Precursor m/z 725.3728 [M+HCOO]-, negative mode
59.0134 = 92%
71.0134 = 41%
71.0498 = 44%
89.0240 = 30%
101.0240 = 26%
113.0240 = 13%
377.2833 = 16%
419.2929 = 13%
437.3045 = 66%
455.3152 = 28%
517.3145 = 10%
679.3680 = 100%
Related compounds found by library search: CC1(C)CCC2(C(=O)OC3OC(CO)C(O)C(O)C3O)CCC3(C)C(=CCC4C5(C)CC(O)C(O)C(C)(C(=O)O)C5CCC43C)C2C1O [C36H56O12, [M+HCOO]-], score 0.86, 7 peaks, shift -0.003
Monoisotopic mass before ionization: 680.3772
Molecular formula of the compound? C36H56O12
Chemical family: Prenol lipids / Terpene glycosides
Compound: Suavissimoside R1
Proposed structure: CC1CCC2(C(=O)OC3OC(CO)C(O)C(O)C3O)CCC3(C)C(=CCC4C5(C)CC(O)C(O)C(C)(C(=O)O)C5CCC43C)C2C1(C)O
What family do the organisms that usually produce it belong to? Rosaceae
MS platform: Orbitrap ID-X
Which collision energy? NCE 15/20/60 merged
